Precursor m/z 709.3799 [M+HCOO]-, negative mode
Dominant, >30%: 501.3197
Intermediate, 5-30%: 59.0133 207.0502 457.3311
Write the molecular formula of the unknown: C36H56O11
Identify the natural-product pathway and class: Terpenoids / Triterpenoids
Q: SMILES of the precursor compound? CC1(C)CCC2(C(=O)OC3OC(CO)C(O)C(O)C3O)CCC3(C)C(=CCC4C5(C)CC(O)C(O)C(C)(C=O)C5CCC43C)C2C1O
Instrument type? Orbitrap ID-X
Which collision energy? 30% (normalized)
